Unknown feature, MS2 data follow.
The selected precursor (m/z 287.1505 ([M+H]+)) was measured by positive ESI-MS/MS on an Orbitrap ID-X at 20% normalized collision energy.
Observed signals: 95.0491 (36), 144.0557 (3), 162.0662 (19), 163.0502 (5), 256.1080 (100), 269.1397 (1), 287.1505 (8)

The [M+H]+ assignment implies a neutral mass of 287.1505 - 1.0073 = 286.1432 Da.
With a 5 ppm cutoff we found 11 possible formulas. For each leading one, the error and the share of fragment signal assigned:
C7H20ClFN8O -0.1 ppm, 65%
C15H18N4O2 +0.9 ppm, 100%
C8H18N10S -1.5 ppm, 64%
C12H19FN4O3 -3.1 ppm, 83%
C10H19ClN8 +3.9 ppm, 72%
Fragments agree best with C15H18N4O2, which has 9 rings plus double bonds and a +0.9 ppm error.
Fragments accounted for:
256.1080 C14H14N3O2+, loss of methylamine (CH5N)
162.0662 C8H8N3O+, loss of C7H11NO
144.0557 C8H6N3+, loss of C7H13NO2
95.0491 C6H7O+, loss of C9H12N4O
Product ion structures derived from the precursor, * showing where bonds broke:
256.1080 *C(=O)C1CCCC1NC(=O)c1ccc2[nH]ccc2n1
162.0662 *NC(=O)c1ccc2[nH]ccc2n1
95.0491 *C(=O)C1CCCC1*
It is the C15H18N4O2 compound drawn as CNC(=O)C1CCCC1NC(=O)c1ccc2[nH]ccc2n1.
